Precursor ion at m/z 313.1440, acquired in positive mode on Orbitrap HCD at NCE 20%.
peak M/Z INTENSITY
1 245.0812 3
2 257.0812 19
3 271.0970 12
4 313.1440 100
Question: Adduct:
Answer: [M+H]+
Question: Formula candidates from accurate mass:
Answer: C19H20O4 (+1.8 ppm), C11H24N2O6S (+3.9 ppm), C9H21FN6O3S (-4.1 ppm), C17H25FS2 (-4.6 ppm); 17 CHNOPSFCl formulas within 5 ppm
Question: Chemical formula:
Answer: C19H20O4
Question: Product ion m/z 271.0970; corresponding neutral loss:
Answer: C3H6
Question: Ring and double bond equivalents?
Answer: 10
Question: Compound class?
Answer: Phenylpropanoids and polyketides > Coumarins and derivatives > Pyranocoumarins
Question: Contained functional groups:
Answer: phenol, benzene ring
Question: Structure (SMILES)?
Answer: C=CC(C)(C)c1c2c(c(O)c3ccc(=O)oc13)C=CC(C)(C)O2
Question: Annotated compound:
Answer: nor-Dentatin
Question: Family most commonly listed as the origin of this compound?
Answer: Rutaceae
